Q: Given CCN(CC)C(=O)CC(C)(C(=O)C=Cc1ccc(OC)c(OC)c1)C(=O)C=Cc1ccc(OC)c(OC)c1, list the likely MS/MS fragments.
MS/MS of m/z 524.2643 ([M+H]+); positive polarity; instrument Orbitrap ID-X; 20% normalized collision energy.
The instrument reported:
Dominant (>30%): 191.0706 [C11H11O3+] | Intermediate (5-30%): 224.1287 [C12H18NO3+]
